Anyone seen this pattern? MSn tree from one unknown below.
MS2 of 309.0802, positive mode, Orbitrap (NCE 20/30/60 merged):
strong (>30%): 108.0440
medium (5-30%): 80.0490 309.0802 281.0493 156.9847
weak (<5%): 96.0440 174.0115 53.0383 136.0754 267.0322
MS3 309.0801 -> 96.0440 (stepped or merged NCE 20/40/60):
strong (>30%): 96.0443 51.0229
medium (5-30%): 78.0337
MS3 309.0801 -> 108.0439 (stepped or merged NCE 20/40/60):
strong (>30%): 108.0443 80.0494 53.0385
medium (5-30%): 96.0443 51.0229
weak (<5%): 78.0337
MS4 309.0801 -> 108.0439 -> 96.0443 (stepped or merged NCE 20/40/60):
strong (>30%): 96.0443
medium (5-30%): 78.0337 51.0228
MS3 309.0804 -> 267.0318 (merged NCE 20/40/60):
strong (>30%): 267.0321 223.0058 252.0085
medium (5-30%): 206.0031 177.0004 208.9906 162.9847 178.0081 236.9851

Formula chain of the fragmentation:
C15H15ClFN2O2+ -(C10H9ClFNO)-> C5H6NO+
C15H15ClFN2O2+ -(C9H9ClFNO)-> C6H6NO+ -(C)-> C5H6NO+
What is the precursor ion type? [M+H]+
Top-ranked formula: C15H14ClFN2O2
Canonical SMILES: CCOc1ncccc1CNC(=O)c1cc(F)ccc1Cl
Name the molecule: 2-CHLORO-N-[(2-ETHOXYPYRIDIN-3-YL)METHYL]-5-FLUOROBENZAMIDE
